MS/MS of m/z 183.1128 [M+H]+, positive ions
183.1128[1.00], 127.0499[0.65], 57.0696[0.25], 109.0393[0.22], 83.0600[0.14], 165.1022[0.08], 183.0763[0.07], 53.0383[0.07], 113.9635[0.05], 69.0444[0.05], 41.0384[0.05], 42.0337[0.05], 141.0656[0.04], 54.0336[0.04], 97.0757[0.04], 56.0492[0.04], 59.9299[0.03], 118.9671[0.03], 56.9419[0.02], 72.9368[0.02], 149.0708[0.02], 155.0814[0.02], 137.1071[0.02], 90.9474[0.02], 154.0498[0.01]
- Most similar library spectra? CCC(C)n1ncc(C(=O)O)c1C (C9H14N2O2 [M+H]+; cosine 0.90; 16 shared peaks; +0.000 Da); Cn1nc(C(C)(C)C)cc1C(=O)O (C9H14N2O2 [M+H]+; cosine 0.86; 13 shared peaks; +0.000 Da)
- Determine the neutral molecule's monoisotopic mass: 182.1055
- Formula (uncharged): C9H14N2O2
- Can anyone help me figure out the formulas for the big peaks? 165.1022 C9H13N2O+, 141.0656 C6H9N2O2+, 127.0499 C5H7N2O2+, 109.0393 C5H5N2O+, 83.0600 C4H7N2+, 69.0444 C3H5N2+, 57.0696 C4H9+, 41.0384 C3H5+
- Structure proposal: CCC(C)n1nc(C(=O)O)cc1C
- Instrument: Orbitrap ID-X
- CE: stepped or merged NCE 20/30/45/60
